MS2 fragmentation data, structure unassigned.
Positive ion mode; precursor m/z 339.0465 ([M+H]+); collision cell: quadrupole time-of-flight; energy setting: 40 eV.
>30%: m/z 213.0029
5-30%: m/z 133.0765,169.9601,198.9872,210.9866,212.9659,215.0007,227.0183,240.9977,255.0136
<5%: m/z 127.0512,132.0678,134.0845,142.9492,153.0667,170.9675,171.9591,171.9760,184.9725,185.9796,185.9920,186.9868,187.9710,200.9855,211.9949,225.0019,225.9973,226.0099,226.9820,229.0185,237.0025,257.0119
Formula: C13H15BrN4O2
Name: 4-(5-bromo-6-methylpyridin-2-yl)-2-(5-methyl-1,3,4-oxadiazol-2-yl)morpholine
Smiles: Cc1nnc(C2CN(c3ccc(Br)c(C)n3)CCO2)o1
